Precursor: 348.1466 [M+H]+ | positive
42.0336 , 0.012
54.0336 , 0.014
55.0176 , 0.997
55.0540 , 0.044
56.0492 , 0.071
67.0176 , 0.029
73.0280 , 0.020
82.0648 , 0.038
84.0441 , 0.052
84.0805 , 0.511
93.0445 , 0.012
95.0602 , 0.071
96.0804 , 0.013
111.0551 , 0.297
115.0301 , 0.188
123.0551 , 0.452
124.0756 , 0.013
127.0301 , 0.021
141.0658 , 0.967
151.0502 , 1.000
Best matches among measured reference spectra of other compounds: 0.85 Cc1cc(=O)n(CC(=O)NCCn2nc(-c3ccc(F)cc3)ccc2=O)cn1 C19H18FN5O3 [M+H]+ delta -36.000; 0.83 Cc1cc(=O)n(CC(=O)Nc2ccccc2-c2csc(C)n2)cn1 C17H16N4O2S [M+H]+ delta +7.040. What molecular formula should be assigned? C16H18FN5O3. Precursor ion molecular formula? C16H19FN5O3+. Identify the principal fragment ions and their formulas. 151.0502 C7H7N2O2+, 123.0551 C6H7N2O+, 115.0301 C4H4FN2O+, 111.0551 C5H7N2O+, 95.0602 C5H7N2+, 84.0805 C5H10N+, 56.0492 C3H6N+, 55.0176 C3H3O+. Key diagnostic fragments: 84.0805 = tetrahydropyridinium (piperidine type). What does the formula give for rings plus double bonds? 10. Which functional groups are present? amide, piperidine, pyrimidine, aryl fluoride. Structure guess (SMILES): Cc1cc(=O)n(CC(=O)N2CCC(Oc3ncc(F)cn3)CC2)cn1. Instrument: Orbitrap ID-X. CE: 60% (normalized).
